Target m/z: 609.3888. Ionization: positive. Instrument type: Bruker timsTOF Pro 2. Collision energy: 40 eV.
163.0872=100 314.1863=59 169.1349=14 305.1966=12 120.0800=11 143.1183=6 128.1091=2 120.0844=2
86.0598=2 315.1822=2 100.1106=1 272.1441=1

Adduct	[2M+H]+
Formula	C16H24N4O2
Fragments	305.1966 C16H25N4O2+; 169.1349 C9H17N2O+; 163.0872 C9H11N2O+; 143.1183 C7H15N2O+; 120.0800 C8H10N+
Name	1-{1-[4-(carbamoylamino)phenyl]ethyl}-3-cyclohexylurea
Smiles	C1CCCCC1NC(=O)NC(C)c1ccc(NC(N)=O)cc1
